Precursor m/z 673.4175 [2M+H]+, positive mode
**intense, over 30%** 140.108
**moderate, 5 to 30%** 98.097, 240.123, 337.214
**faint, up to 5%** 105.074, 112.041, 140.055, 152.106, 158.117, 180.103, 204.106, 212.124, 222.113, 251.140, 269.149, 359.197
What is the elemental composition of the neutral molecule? C18H28N2O4. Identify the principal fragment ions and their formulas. 240.123 C12H18NO4+; 140.108 C8H14NO+; 98.097 C6H12N+. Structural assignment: O=C(O)CCC1CCCCN1C(=O)C1CC(=O)N(C2CCCC2)C1. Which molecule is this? 3-[1-(1-cyclopentyl-5-oxopyrrolidine-3-carbonyl)piperidin-2-yl]propanoic acid. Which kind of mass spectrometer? Bruker timsTOF Pro 2. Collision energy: 60 eV. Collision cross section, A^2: 255.2.
